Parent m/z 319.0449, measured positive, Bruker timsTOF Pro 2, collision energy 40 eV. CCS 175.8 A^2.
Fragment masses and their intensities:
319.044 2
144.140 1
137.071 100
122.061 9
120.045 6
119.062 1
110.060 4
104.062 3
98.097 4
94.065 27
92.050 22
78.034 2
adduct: [M+H]+
neutral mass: 318.0368
formula: C15H15BrN2O
precursor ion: C15H16BrN2O+
fragments: 137.071 C7H9N2O+; 122.061 C7H8NO+; 120.045 C7H6NO+; 94.065 C6H8N+; 92.050 C6H6N+
smiles: Cc1ccc(C(=O)NC(C)c2cccc(Br)c2)cn1
